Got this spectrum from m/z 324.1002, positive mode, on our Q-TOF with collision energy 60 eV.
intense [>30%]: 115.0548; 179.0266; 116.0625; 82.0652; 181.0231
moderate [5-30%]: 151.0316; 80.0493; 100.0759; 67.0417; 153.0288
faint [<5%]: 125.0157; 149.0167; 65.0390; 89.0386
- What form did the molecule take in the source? [M+H]+
- Molecular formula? C16H18ClNO4
- Identify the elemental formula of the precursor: C16H19ClNO4+
- Major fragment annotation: 179.0266 C10H8ClO+; 151.0316 C9H8Cl+; 116.0625 C9H8+; 115.0548 C9H7+; 82.0652 C5H8N+
- Functional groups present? amide; alcohol; benzene ring; piperidine; furan; aryl chloride
- Identify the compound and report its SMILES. Cc1c(Cl)ccc2c(CC(=O)N3CC(O)CC(O)C3)coc12
- Compound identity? 2-(6-chloro-7-methyl-1-benzofuran-3-yl)-1-[(3R,5S)-3,5-dihydroxypiperidin-1-yl]ethan-1-one
